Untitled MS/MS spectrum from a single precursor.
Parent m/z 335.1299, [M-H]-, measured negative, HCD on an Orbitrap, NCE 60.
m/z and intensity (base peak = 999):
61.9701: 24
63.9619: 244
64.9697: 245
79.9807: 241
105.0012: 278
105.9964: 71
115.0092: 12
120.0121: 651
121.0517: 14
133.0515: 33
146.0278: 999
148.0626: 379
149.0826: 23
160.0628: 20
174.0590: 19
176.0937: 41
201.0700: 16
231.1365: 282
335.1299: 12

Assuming [M-H]-, what neutral mass results? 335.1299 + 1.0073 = 336.1372 Da.
Filtering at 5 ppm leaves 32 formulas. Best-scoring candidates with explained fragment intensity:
C14H20N6O2S +1.0 ppm, 100%
C11H21FN6O3S -2.4 ppm, 99%
C12H25N4O3PS -3.9 ppm, 80%
Rather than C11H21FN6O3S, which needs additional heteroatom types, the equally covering C14H20N6O2S is selected (+1.0 ppm, RDBE 8).
How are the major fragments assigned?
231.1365 C11H15N6-, loss of C3H4O2S
148.0626 C6H6N5-, loss of C8H13NO2S
146.0278 C5H8NO2S-, loss of C9H11N5
120.0121 C3H6NO2S-, loss of C11H13N5
105.9964 C2H4NO2S-, loss of C12H15N5
105.0012 C3H5O2S-, loss of C11H14N6
79.9807 H2NO2S-, loss of C14H17N5
64.9697 HO2S-, loss of C14H18N6
63.9619 O2S-, loss of C14H19N6
These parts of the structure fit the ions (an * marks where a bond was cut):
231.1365 *NC1CCN(c2ncnc3c2cnn3C)CC1
148.0626 *N(*)c1ncnc2c1cnn2C
120.0121 *NS(=O)(=O)C1CC1
105.0012 *S(=O)(=O)C1CC1
Spectrum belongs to N-(1-{1-methyl-1H-pyrazolo[3,4-d]pyrimidin-4-yl}piperidin-4-yl)cyclopropanesulfonamide (C14H20N6O2S); structure given as Cn1ncc2c(N3CCC(NS(=O)(=O)C4CC4)CC3)ncnc21.
